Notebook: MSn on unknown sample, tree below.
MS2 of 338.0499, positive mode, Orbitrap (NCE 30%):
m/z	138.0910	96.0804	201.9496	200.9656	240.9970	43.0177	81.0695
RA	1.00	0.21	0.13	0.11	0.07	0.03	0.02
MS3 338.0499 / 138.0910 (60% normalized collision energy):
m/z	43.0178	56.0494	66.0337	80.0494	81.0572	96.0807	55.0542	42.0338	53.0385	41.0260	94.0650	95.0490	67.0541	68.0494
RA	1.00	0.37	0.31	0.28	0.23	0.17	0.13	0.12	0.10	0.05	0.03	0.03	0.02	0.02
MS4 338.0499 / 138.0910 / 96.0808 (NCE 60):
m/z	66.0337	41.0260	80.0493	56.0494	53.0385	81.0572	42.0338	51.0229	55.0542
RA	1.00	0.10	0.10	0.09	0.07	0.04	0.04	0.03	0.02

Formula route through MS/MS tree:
C14H17BrN3O2+, minus C6H5BrN2O gives C8H12NO+, minus C2H2O gives C6H10N+
Adduct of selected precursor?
[M+H]+
Anyone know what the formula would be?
C14H16BrN3O2
Predicted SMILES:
Brc1ccc(C(=O)NC(C)(C)c2c(C)noc2C)nc1
What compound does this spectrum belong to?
5-bromo-N-[2-(3,5-dimethyl-1,2-oxazol-4-yl)propan-2-yl]pyridine-2-carboxamide
